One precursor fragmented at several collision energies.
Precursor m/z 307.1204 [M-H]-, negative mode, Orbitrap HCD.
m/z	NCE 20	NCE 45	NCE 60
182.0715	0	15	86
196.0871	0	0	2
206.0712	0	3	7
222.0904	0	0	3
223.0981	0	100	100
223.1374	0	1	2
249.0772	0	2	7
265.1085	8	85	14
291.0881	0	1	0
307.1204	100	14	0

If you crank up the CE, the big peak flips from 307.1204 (C17H15N4O2-) to 223.0981 (C13H11N4-).
Fragments	265.1085 C15H13N4O-; 223.0981 C13H11N4-
Formula	C17H16N4O2
Smiles	CC(=O)Nc1cc(NC(C)=O)cc(-c2nc3ccccc3[nH]2)c1
